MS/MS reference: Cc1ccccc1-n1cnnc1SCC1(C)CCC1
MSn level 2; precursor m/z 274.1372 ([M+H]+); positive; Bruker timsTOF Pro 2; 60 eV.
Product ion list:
65.038:13[C5H5+] 77.039:10[C6H5+] 79.055:8[C6H7+] 89.039:2[C7H5+] 90.046:3[C7H6+] 91.054:100[C7H7+] 102.012:2[C2H4N3S+] 104.050:3 106.065:12 116.050:4 117.058:11 118.062:23 119.060:16 123.027:10 131.060:7 132.068:4 133.076:12 192.059:5[C9H10N3S+]
